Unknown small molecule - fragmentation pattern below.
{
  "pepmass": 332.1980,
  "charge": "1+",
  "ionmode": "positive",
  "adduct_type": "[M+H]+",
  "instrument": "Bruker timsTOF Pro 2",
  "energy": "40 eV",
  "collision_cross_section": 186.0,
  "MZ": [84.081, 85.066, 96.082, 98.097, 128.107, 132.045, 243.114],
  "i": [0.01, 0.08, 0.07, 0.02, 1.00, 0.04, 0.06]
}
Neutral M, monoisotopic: 331.1896. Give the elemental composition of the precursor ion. C18H26N3O3+. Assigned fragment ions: 243.114 C14H15N2O2+; 132.045 C8H6NO+; 128.107 C7H14NO+; 96.082 C6H10N+; 85.066 C5H9O+. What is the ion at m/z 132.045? C8H6NO+. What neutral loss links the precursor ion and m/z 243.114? C4H11NO. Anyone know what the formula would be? C18H25N3O3. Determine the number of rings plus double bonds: 8. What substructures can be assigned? amide, methoxy, tertiary amine, benzene ring, piperidine. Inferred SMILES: COC1CCN(CC(=O)Nc2ccccc2C(=O)NC2CC2)CC1. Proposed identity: N-cyclopropyl-2-[2-(4-methoxypiperidin-1-yl)acetamido]benzamide.
